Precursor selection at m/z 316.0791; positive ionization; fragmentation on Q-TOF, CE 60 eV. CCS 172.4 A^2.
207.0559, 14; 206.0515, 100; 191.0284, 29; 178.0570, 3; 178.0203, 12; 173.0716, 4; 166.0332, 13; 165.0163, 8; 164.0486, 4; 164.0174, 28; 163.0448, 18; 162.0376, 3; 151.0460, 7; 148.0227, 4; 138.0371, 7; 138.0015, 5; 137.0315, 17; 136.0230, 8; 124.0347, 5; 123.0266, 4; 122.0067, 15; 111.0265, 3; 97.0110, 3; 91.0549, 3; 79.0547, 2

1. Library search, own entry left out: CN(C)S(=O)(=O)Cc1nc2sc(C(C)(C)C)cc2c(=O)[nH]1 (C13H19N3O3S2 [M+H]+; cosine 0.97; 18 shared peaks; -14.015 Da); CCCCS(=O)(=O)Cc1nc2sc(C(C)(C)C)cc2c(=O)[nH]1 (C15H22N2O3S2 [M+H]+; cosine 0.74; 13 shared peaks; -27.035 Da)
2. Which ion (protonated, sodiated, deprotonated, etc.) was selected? [M+H]+
3. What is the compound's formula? C12H17N3O3S2
4. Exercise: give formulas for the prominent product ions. 206.0515 C10H10N2OS+, 191.0284 C9H7N2OS+
5. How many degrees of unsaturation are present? 6
6. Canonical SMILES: CNS(=O)(=O)Cc1nc2sc(C(C)(C)C)cc2c(=O)[nH]1
